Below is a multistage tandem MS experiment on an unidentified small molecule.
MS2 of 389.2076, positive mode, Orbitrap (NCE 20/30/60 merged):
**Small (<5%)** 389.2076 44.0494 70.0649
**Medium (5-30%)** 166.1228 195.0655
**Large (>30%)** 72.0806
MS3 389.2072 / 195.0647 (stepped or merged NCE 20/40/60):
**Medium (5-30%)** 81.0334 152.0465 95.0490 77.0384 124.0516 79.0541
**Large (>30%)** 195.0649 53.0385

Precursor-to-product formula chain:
C21H29N2O5+, minus C11H18N2O gives C10H11O4+
{"adduct": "[M+H]+", "formula": "C21H28N2O5", "name": "trimethobenzamide", "smiles": "COc1cc(C(=O)NCc2ccc(OCCN(C)C)cc2)cc(OC)c1OC"}
